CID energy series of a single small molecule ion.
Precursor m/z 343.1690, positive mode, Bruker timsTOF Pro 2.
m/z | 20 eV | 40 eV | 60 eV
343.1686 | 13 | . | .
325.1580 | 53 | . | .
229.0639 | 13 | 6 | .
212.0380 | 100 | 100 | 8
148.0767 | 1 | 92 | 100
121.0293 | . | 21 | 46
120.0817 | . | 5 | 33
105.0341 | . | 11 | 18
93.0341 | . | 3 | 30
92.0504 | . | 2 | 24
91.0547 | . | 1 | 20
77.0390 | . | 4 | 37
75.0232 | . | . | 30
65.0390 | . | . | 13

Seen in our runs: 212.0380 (C9H10NO3S+) tops the low-energy scan, 148.0767 (C9H10NO+) tops the high-energy scan.
Adduct: [M+H]+
Fragments: 325.1580 C16H25N2O3S+, 229.0639 C9H13N2O3S+, 212.0380 C9H10NO3S+, 148.0767 C9H10NO+, 120.0817 C8H10N+, 105.0341 C7H5O+, 92.0504 C6H6N+, 77.0390 C6H5+
Formula: C16H26N2O4S
Smiles: OC(CNC(=O)c1ccc(S(=O)(=O)NCC)cc1)CC(C)(C)C
Name: 4-(ethylsulfamoyl)-N-(2-hydroxy-4,4-dimethylpentyl)benzamide
